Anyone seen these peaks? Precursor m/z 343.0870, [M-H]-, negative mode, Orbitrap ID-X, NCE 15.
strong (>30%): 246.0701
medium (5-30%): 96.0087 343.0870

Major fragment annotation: 246.0701 C12H12N3OS-; 96.0087 C4H2NO2-. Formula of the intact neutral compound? C16H16N4O3S. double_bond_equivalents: 11. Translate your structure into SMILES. CCN(C(=O)c1cccc(Nc2nccs2)c1)C1CC(=O)NC1=O.
